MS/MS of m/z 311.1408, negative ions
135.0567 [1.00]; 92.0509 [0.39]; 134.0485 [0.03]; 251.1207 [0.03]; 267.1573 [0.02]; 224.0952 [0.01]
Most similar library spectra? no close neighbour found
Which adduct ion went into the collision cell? [M-H]-
Molecular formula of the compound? C18H20N2O3
Ring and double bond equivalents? 10
Structure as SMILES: Cc1ncc(C(=O)O)cc1C(=O)NCc1ccc(C(C)C)cc1
Instrument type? Bruker timsTOF Pro 2
CE: 40 eV
Collision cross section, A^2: 191.5
